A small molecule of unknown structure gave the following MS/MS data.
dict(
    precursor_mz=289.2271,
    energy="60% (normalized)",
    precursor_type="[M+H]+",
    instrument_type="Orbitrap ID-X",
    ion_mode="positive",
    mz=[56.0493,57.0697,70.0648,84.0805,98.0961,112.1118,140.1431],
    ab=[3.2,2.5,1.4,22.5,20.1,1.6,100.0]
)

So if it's [M+H]+, the molecule itself is 289.2271 - 1.0073 = 288.2198 Da.
Accurate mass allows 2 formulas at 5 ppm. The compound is C18H28N2O (-1.2 ppm, 6 rings plus double bonds).
How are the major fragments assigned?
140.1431 C9H18N+, loss of C9H11NO
98.0961 C6H12N+, loss of C12H17NO
84.0805 C5H10N+, loss of C13H19NO; tetrahydropyridinium (piperidine type)
56.0493 C3H6N+, loss of C15H23NO
Cleavage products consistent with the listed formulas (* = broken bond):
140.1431 *C1CCCCN1CCCC
Final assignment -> Levobupivacaine, C18H28N2O, CCCCN1CCCCC1C(=O)Nc1c(C)cccc1C
